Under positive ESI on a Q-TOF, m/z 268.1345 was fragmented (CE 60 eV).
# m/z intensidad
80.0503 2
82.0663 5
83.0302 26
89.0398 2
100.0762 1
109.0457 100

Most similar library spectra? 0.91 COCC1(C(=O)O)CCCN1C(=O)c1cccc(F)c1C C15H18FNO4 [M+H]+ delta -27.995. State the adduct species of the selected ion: [M+H]+. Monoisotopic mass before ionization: 267.1271. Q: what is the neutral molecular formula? C14H18FNO3. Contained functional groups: amide, alcohol, methoxy, benzene ring, pyrrolidine, aryl fluoride. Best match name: 2-(2-fluorophenyl)-1-[(2S,4R)-2-(hydroxymethyl)-4-methoxypyrrolidin-1-yl]ethan-1-one. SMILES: COC1CC(CO)N(C(=O)Cc2ccccc2F)C1.
